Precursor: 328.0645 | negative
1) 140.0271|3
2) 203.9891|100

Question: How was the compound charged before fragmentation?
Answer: [M-H]-
Question: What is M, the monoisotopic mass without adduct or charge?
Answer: 329.0713
Question: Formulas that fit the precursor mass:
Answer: C10H10ClF2N9 (+0.6 ppm), C12H16ClN5O2S (+1.4 ppm), C10H21ClN3O3PS (-3.6 ppm); 38 CHNOPSFCl formulas within 5 ppm
Question: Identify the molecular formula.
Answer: C12H16ClN5O2S
Question: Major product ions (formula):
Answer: 203.9891 C7H7ClNO2S-
Question: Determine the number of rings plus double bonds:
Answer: 7
Question: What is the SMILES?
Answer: c1(CNS(=O)(=O)c2ccc(Cl)c(C)c2)nc(N(C)C)n[nH]1
Question: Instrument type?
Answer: Orbitrap ID-X
Question: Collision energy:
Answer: NCE 30
